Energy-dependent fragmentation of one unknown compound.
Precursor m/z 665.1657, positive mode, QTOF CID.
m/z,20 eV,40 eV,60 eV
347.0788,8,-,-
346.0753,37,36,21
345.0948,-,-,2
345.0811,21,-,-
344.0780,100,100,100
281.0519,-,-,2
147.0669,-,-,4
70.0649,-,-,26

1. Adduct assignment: [2M+Na]+
2. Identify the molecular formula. C15H16ClN3O3
3. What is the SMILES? O=C(CCOc1ccc(Cl)cc1)N1CCCC1c1ncon1
